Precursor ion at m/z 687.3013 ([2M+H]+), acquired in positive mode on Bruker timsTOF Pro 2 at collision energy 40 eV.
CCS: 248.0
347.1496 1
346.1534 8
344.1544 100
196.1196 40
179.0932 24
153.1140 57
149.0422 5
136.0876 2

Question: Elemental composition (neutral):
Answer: C17H21N5OS
Question: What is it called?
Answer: 1-(3,4-dihydro-2H-1-benzothiopyran-4-yl)-3-({5H,6H,7H,8H-[1,2,4]triazolo[4,3-a]pyridin-3-yl}methyl)urea
Question: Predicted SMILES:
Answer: O=C(NCc1nnc2n1CCCC2)NC1CCSc2ccccc21
